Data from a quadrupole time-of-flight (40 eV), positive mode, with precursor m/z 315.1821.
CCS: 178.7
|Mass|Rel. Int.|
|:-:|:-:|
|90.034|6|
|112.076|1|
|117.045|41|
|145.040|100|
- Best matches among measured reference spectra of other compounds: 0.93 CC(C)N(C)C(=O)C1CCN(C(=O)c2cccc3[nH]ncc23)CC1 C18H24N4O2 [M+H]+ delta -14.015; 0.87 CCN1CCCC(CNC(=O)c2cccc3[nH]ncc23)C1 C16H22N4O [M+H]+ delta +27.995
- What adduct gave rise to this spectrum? [M+H]+
- Formula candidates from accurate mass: C17H22N4O2 (+1.7 ppm), C16H27ClN2O2 (-4.1 ppm), C10H27N4O5P (+9.3 ppm); 28 CHNOPSFCl formulas within 10 ppm
- Which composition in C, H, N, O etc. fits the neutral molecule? C17H22N4O2
- Formula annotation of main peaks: 145.040 C8H5N2O+; 117.045 C7H5N2+; 90.034 C6H4N+
- Neutral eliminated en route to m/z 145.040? C9H18N2O
- What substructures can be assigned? amide, benzene ring, piperidine, pyrazole
- Proposed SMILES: CCCNC(=O)C1CCN(C(=O)c2cccc3[nH]ncc23)CC1
